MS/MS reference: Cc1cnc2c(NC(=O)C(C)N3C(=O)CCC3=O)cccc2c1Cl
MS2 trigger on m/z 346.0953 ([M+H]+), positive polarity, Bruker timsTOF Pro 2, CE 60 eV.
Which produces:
**S, 30-100%** 98.0613 [C5H8NO+] / 126.0558 [C6H8NO2+] / 158.0848 / 203.0376 [C11H8ClN2+] / 229.0538 [C13H10ClN2+]
**M, 5-30%** 176.0273 [C10H7ClN+] / 193.0536 [C10H10ClN2+] / 204.0455
Collision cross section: 177.4
